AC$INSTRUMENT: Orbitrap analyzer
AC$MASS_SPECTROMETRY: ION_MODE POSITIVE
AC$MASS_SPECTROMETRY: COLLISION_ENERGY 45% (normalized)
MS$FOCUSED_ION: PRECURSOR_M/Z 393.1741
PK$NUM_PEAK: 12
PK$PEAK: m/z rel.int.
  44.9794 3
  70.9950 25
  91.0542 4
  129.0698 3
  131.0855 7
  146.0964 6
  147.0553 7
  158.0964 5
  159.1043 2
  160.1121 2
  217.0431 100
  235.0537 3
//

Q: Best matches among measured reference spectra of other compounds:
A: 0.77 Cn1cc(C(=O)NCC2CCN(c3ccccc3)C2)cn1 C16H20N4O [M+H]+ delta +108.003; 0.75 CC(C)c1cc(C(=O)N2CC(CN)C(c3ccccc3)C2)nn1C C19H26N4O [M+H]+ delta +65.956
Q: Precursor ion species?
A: [M+H]+
Q: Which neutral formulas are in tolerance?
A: C22H24N4OS (-0.7 ppm), C18H27ClF2N2O3 (-2.6 ppm), C19H30F2O2S2 (+3.3 ppm); 56 CHNOPSFCl formulas within 5 ppm
Q: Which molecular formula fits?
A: C22H24N4OS
Q: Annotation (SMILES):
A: NCC1CN(Cc2csc(-c3ccc(C(N)=O)cc3)n2)CC1c1ccccc1
